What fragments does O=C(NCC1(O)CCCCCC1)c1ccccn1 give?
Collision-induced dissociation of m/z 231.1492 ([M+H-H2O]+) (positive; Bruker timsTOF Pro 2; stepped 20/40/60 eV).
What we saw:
231.1500 : 151
135.0561 : 107
123.0561 : 1000
109.1018 : 516
106.0295 : 437
91.0545 : 22
81.0699 : 105
79.0544 : 62
78.0340 : 860
67.0546 : 275
65.0389 : 28
